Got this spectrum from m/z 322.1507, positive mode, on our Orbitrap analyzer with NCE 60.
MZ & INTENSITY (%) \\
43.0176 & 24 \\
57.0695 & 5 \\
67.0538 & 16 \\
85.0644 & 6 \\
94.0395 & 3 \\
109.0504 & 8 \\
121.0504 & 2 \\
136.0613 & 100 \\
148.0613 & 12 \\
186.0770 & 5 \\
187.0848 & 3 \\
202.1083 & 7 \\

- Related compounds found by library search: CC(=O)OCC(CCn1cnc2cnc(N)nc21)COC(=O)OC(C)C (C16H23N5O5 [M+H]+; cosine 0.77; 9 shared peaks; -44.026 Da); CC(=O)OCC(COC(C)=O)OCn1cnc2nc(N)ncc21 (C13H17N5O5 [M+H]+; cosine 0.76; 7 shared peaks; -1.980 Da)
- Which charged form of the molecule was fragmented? [M+H]+
- Elemental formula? C14H19N5O4
- Name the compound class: Imidazopyrimidines / Purines and purine derivatives
- Which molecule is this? famciclovir
- Structural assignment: CC(=O)OCC(CCn1cnc2cnc(N)nc21)COC(C)=O
